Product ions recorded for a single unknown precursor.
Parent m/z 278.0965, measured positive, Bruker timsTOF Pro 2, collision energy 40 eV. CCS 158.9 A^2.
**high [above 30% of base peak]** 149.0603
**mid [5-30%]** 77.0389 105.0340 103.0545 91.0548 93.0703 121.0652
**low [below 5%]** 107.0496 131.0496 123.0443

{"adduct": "[M+H]+", "neutral_mass": "277.0885", "fragments": "149.0603 C9H9O2+; 121.0652 C8H9O+; 107.0496 C7H7O+; 105.0340 C7H5O+; 103.0545 C8H7+; 93.0703 C7H9+; 91.0548 C7H7+; 77.0389 C6H5+", "diagnostic_ions": "91.0548 = benzyl/tropylium; 77.0389 = phenyl", "formula": "C13H15N3O2S", "rdbe": "8", "groups": "aniline nitrogen, benzene ring", "smiles": "CCc1nsc(NCc2cccc3c2OCCO3)n1"}
